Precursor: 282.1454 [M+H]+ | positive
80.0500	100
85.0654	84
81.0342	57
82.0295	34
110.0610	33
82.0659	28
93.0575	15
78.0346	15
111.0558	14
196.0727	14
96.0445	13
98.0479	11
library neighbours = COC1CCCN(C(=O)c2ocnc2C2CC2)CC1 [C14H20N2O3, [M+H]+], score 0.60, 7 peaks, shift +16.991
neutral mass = 281.1376
candidate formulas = C13H19N3O4 (+2.0 ppm), C11H24NO5P (-3.9 ppm), C8H20ClN7O2 (+5.1 ppm), C10H23N3O4S (-10.0 ppm); 17 CHNOPSFCl formulas within 10 ppm
formula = C13H19N3O4
fragments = 110.0610 C6H8NO+; 85.0654 C5H9O+; 82.0295 C4H4NO+; 81.0342 C5H5O+; 80.0500 C5H6N+
rdbe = 6
smiles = COC(C(=O)N1CC(OCc2nnc(C)o2)C1)C1CC1
name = 2-cyclopropyl-2-methoxy-1-{3-[(5-methyl-1,3,4-oxadiazol-2-yl)methoxy]azetidin-1-yl}ethan-1-one
instrument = Bruker timsTOF Pro 2
collision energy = 60 eV
ccs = 161.6
